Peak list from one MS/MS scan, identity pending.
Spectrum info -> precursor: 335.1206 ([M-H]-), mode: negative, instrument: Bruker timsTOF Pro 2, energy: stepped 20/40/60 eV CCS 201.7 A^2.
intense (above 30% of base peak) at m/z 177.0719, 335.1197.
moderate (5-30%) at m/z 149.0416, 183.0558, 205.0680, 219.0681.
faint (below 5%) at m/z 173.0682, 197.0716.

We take [M-H]-, so the intact neutral weighs 335.1206 + 1.0073 = 336.1279 Da.
Formula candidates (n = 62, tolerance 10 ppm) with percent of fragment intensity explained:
C20H17FN2O2 +1.4 ppm, 98%
C23H16N2O +4.8 ppm, 98%
C20H20N2OS -5.2 ppm, 98%
Both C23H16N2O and C20H17FN2O2 rationalize the MS/MS pattern to the same extent, and the correct formula is C20H17FN2O2 (+1.4 ppm, RDBE 13).
Proposed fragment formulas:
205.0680 C12H10FO2-, loss of C8H6N2
197.0716 C12H9N2O-, loss of C8H7FO
183.0558 C11H7N2O-, loss of C9H9FO
177.0719 C11H10FO-, loss of C9H6N2O
149.0416 C9H6FO-, loss of C11H10N2O
Proposed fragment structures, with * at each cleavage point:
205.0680 *C(=O)C1CC12CCOc1ccc(F)cc12
197.0716 *C1(*)CC1C(=O)NCc1ccc(C#N)cc1
183.0558 *CC(*)C(=O)NCc1ccc(C#N)cc1
177.0719 *C1CC12CCOc1ccc(F)cc12
So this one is (2'S,4R)-N-[(4-cyanophenyl)methyl]-6-fluoro-2,3-dihydrospiro[1-benzopyran-4,1'-cyclopropane]-2'-carboxamide, C20H17FN2O2, with SMILES N#Cc1ccc(CNC(=O)C2CC23CCOc2ccc(F)cc23)cc1.
Why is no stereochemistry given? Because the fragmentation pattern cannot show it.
